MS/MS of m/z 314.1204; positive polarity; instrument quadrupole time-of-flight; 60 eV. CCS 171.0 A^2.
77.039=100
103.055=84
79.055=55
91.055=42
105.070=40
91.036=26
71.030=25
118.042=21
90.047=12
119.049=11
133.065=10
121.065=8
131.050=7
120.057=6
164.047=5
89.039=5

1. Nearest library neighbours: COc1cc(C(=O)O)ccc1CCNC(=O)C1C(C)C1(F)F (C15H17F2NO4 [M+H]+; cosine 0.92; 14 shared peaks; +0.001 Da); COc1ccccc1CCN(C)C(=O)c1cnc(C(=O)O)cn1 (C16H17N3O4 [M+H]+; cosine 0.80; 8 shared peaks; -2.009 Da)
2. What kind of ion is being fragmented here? [M+H]+
3. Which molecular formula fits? C15H17F2NO4
4. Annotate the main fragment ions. 105.070 C8H9+, 103.055 C5H8FO+, 91.036 C4H5F2+, 77.039 C6H5+, 71.030 C4H4F+
5. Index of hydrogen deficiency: 7
6. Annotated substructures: carboxylic acid; amide; methoxy; benzene ring
7. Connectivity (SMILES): C(CNC(=O)C1(C)CC1(F)F)c1ccc(C(=O)O)cc1OC
8. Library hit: 4-{2-[(2,2-difluoro-1-methylcyclopropyl)formamido]ethyl}-3-methoxybenzoic acid
